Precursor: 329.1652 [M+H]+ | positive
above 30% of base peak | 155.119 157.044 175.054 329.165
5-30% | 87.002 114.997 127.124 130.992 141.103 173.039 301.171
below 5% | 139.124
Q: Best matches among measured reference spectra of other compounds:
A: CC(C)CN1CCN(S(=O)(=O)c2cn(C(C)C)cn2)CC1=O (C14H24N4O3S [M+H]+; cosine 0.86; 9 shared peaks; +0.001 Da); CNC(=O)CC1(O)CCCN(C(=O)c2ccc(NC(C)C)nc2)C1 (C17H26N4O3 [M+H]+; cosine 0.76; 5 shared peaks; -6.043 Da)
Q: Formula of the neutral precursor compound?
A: C14H24N4O3S
Q: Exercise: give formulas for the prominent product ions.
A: 157.044 C6H9N2OS+; 155.119 C8H15N2O+; 127.124 C7H15N2+; 114.997 C3H3N2OS+; 87.002 C2H3N2S+
Q: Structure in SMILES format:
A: CC1C(C)N(S(=O)(=O)c2cn(C(C)C)cn2)C(C)C(=O)N1C
Q: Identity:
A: 1,3,5,6-tetramethyl-4-{[1-(propan-2-yl)-1H-imidazol-4-yl]sulfonyl}piperazin-2-one
Q: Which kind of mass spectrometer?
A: Bruker timsTOF Pro 2
Q: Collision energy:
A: 20/40/60 eV combined
Q: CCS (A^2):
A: 174.4
